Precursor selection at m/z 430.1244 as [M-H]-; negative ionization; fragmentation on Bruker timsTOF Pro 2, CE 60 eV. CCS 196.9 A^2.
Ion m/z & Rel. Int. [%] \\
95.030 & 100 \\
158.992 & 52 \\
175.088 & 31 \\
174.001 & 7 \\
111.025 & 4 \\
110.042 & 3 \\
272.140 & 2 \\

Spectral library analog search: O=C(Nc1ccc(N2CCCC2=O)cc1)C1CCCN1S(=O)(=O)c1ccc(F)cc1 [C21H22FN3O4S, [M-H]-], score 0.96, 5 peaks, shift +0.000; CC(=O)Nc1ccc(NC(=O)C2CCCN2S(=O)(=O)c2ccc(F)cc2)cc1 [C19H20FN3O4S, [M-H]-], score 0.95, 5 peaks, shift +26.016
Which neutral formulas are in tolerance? C21H22FN3O4S (+0.4 ppm), C32H17NO (+1.5 ppm), C19H27FNO5PS (-3.4 ppm), C22H23F2N3S2 (+3.5 ppm), C19H26ClNO8 (-7.0 ppm); 210 CHNOPSFCl formulas within 10 ppm
What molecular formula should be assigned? C21H22FN3O4S
What's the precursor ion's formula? C21H21FN3O4S-
Which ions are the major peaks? 175.088 C10H11N2O-; 158.992 C6H4FO2S-; 95.030 C6H4F-
SMILES: O=C(Nc1cccc(N2CCCC2=O)c1)C1CCCN1S(=O)(=O)c1ccc(F)cc1
